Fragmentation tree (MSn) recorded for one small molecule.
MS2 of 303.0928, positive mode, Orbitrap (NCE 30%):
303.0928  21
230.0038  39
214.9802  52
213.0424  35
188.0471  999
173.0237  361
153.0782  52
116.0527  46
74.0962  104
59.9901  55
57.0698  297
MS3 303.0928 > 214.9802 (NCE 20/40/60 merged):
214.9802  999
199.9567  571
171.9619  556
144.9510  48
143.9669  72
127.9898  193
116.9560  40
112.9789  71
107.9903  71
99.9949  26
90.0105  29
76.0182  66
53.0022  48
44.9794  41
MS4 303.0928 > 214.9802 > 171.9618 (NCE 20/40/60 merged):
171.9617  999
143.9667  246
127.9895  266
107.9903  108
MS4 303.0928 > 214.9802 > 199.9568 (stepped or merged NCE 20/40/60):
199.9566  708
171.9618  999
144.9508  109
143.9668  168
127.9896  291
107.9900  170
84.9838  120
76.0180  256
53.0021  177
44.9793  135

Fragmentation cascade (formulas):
C13H20ClN2O2S+ -(C5H14N)-> C8H6ClNO2S+ -(C2H3O)-> C6H3ClNOS+
C13H20ClN2O2S+ -(C5H14N)-> C8H6ClNO2S+ -(CH3)-> C7H3ClNO2S+
{"adduct": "[M+H]+", "formula": "C13H19ClN2O2S", "smiles": "COc1cc(NC(=S)NCC(C)C)c(OC)cc1Cl"}
